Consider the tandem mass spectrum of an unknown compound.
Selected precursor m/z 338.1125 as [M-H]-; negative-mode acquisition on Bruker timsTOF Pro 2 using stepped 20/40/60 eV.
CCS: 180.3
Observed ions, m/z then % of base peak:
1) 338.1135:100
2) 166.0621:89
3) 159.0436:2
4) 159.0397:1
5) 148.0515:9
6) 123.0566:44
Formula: C16H16F3N3O2
Smiles: Cc1n[nH]c(=O)c(C(=O)NCCc2ccc(C(F)(F)F)cc2)c1C
